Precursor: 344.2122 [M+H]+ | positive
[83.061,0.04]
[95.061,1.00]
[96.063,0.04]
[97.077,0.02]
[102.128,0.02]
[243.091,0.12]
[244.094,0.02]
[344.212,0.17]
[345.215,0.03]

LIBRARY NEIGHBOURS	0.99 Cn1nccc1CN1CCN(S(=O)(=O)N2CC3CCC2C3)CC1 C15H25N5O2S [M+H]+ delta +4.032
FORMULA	C15H29N5O2S
SMILES	CCCN(CCC)S(=O)(=O)N1CCN(Cc2ccnn2C)CC1
INSTRUMENT	Bruker timsTOF Pro 2
COLLISION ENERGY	20 eV
CCS	181.2
